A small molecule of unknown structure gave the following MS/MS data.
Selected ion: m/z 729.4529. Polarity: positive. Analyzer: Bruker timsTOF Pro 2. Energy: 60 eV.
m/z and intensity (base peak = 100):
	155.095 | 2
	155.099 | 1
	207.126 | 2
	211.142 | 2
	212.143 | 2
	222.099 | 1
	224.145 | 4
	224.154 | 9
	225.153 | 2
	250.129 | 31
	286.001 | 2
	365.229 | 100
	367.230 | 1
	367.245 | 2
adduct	[2M+H]+
formula	C17H28N6O3
smiles	CN(Cc1cc(=O)[nH]c(N)n1)C1CCN(C(=O)NCC2CCCCO2)C1
